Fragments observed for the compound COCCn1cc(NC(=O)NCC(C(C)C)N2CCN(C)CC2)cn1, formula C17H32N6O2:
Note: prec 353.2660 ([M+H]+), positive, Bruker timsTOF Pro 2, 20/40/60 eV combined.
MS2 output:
101.108 141 C5H13N2+
109.040 55 C5H5N2O+
113.108 64 C6H13N2+
136.051 272 C6H6N3O+
168.077 790 C7H10N3O2+
169.171 72 C10H21N2+
180.078 48 C8H10N3O2+
186.197 162 C10H24N3+
197.104 174 C8H13N4O2+
212.176 198 C11H22N3O+
253.167 323 C12H21N4O2+
353.267 999 C17H33N6O2+
